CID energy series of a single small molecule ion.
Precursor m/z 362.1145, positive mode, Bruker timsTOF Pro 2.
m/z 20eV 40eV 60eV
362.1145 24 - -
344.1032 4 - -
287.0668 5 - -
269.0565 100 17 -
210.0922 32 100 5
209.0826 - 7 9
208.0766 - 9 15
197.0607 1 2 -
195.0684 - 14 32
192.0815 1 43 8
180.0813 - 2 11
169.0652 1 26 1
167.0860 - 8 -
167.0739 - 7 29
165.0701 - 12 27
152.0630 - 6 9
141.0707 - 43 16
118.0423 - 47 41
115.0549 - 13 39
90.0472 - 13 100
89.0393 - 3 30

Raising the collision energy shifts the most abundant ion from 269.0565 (C14H9N2O4+) to 90.0472 (C7H6+).
- Which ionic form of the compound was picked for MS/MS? [M+H]+
- Peak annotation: 269.0565 C14H9N2O4+; 210.0922 C14H12NO+; 208.0766 C14H10NO+; 195.0684 C13H9NO+; 192.0815 C14H10N+; 180.0813 C13H10N+; 167.0739 C12H9N+; 90.0472 C7H6+
- Which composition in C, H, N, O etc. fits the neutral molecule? C20H15N3O4
- What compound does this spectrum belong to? 3-{[5-(furan-2-yl)-2-oxo-2,3-dihydro-1,3,4-oxadiazol-3-yl]methyl}-N-phenylbenzamide
- Structure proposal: O=C(Nc1ccccc1)c1cccc(Cn2nc(-c3ccco3)oc2=O)c1
